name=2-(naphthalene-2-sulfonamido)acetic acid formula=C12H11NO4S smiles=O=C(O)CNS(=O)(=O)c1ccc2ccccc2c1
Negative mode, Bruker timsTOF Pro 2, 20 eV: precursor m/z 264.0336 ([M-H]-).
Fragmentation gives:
Mass  Abundance
127.055  10
143.050  2
191.017  100
206.029  10
264.035  22
CCS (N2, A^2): 158.6
